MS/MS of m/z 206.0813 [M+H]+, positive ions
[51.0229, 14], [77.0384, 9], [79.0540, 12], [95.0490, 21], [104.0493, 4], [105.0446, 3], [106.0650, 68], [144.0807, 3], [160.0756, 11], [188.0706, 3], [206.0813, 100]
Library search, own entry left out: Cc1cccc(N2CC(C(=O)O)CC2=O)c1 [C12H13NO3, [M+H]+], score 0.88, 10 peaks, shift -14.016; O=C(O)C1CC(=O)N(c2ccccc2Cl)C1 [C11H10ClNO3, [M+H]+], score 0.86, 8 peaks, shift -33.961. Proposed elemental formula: C11H11NO3. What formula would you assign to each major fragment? 106.0650 C7H8N+; 79.0540 C6H7+; 51.0229 C4H3+. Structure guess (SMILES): O=C(O)C1CC(=O)N(c2ccccc2)C1. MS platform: Orbitrap ID-X, MSn scans merged into one pseudo-MS2. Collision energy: merged NCE 15/20/30/40/60.
